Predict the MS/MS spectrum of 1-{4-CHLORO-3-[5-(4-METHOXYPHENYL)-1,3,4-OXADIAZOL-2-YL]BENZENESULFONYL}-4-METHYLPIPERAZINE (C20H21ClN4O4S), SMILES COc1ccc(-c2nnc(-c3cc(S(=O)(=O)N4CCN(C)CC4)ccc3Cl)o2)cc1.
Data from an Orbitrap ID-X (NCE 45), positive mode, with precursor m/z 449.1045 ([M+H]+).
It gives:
58.065;1.00 [C3H8N+] 100.099;0.41 [C5H12N2+] 99.091;0.09 [C5H11N2+] 70.065;0.02 [C4H8N+]
